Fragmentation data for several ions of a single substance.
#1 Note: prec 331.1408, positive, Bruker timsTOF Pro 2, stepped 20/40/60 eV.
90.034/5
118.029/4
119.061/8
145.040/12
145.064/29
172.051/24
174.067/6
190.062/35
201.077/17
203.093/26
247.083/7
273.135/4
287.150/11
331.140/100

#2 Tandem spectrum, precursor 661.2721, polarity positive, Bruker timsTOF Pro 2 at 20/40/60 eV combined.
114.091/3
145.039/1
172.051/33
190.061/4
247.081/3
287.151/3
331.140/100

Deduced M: 330.1335 from 331.1408 as [M+H]+; 330.1324 from 661.2721 as [2M+H]+.
Formula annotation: C16H18N4O4
Which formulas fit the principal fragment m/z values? from the [2M+H]+ precursor, 331.140 C16H19N4O4+; 287.151 C15H19N4O2+; 172.051 C9H6N3O+
Structure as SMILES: O=C(O)CN(C(=O)c1ccc(-n2cncn2)cc1)C1CCOCC1
